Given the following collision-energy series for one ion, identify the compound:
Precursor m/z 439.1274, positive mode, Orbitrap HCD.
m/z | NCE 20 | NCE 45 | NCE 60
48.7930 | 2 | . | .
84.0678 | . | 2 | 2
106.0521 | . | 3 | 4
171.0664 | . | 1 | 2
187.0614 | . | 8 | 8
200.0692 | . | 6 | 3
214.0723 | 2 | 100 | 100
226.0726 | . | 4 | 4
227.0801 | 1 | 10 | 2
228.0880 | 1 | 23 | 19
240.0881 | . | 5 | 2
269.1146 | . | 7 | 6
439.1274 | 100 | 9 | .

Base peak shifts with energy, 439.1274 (C21H20ClN6O3+) first, then 214.0723 (C10H8N5O+) at the top of the ramp.
Adduct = [M+H]+
Fragments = 228.0880 C11H10N5O+, 214.0723 C10H8N5O+
Formula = C21H19ClN6O3
Smiles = O=C(COc1ccc(Cl)cc1)N1CCN(c2ccc3nnc(-c4ccco4)n3n2)CC1
